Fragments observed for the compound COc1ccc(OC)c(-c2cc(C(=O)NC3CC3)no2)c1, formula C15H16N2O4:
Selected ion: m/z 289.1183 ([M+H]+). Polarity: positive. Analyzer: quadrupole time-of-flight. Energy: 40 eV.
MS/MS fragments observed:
91.0546(77)
108.0570(93)
116.0497(45)
133.0530(33)
136.0523(93)
146.0606(100)
148.0529(32)
165.0548(56)
Ion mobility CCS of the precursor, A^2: 170.2
